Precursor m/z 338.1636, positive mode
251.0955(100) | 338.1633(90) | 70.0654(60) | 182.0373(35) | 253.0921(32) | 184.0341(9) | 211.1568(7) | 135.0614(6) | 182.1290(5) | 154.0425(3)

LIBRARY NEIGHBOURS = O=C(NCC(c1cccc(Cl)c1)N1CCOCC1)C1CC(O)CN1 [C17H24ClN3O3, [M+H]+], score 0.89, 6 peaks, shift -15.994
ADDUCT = [M+H]+
NEUTRAL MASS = 337.1557
FORMULA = C17H24ClN3O2
GROUPS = amide, secondary amine, tertiary amine, benzene ring, morpholine, pyrrolidine, aryl chloride
SMILES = O=C(NCC(c1cccc(Cl)c1)N1CCOCC1)C1CCCN1
INSTRUMENT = Bruker timsTOF Pro 2
COLLISION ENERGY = 20 eV
CCS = 180.5
